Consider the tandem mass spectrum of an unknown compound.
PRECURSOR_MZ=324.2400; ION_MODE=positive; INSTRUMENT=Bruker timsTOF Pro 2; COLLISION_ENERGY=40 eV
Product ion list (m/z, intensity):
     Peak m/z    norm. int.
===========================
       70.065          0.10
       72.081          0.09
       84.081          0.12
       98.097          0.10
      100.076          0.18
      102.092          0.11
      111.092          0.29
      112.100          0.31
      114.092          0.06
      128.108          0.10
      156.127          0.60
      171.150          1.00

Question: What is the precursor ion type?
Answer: [M+H]+
Question: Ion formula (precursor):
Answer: C16H30N5O2+
Question: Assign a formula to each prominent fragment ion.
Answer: 171.150 C9H19N2O+; 112.100 C6H12N2+; 111.092 C6H11N2+
Question: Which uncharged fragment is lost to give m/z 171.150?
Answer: C7H11N3O
Question: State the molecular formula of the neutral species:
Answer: C16H29N5O2
Question: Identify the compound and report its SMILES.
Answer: CC(O)CN1CCN(CC(=O)Nc2ccnn2C(C)C)CC1C
